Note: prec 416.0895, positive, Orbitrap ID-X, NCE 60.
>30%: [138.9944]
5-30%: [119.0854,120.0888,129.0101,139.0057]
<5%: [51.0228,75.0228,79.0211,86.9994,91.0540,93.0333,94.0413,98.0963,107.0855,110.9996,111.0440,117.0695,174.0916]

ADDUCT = [M+H]+
NEUTRAL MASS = 415.0823
PRECURSOR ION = C21H19ClNO6+
FORMULA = C21H18ClNO6
CLASS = Indoles and derivatives / Benzoylindoles
GROUPS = carboxylic acid; ester; methoxy; benzene ring; indole; aryl chloride
SMILES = OC(=O)COC(=O)Cc1c(C)n(C(=O)c2ccc(Cl)cc2)c2ccc(OC)cc12
NAME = acemetacin
